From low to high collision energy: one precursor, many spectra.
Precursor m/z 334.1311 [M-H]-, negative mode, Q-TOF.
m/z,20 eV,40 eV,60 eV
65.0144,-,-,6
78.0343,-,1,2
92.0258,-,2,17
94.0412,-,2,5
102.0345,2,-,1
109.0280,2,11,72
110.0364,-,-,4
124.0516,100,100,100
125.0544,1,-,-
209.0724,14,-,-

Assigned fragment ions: 209.0724 C13H9N2O-; 124.0516 C5H6N3O-; 92.0258 C4H2N3-. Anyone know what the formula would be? C18H17N5O2. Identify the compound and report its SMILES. COc1nccc(NC(=O)NC(c2ccccc2)c2ccncc2)n1.
